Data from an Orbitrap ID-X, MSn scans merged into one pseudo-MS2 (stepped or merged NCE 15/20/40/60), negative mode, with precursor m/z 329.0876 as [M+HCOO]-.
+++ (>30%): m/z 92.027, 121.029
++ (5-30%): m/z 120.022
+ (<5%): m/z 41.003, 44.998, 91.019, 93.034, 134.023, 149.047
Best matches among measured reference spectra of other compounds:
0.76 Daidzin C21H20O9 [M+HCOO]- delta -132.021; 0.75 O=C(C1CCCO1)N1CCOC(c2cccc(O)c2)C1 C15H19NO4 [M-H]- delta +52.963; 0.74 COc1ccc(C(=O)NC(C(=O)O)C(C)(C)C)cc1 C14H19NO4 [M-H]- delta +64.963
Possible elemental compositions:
C13H16O7 (-0.7 ppm), C8H13N8O2P (-1.8 ppm), C9H13ClN8O (-2.4 ppm), C12H11F3N4O (+3.2 ppm), C11H22Cl2N2S (+4.7 ppm); 19 CHNOPSFCl formulas within 5 ppm
Composition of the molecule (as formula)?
C13H16O7
Predicted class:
Organooxygen compounds / Carbohydrates and carbohydrate conjugates
Structure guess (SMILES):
O=Cc1ccc(OC2OC(CO)C(O)C(O)C2O)cc1
Which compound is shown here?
Helicide
